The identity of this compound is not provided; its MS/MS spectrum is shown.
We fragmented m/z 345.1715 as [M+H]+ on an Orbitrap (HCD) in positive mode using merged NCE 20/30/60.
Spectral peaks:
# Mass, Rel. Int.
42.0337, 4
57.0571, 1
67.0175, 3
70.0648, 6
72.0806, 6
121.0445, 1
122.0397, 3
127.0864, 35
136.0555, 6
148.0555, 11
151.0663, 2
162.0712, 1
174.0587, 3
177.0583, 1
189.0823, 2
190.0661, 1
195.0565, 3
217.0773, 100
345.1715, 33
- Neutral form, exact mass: 344.1649
- Give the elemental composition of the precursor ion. C18H22FN4O2+
- Top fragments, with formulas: 217.0773 C12H10FN2O+, 127.0864 C6H11N2O+, 70.0648 C4H8N+
- Label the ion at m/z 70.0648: C4H8N+
- Lost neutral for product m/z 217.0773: C6H12N2O
- State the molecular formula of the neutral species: C18H21FN4O2
- Calc. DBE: 10
- What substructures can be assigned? amide; lactam; benzene ring; piperazine; pyrazole; aryl fluoride
- Resolved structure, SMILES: C(=O)(c1c(C)nn(-c2ccc(F)cc2)c1C)N1CC(=O)N(C)C(C)C1
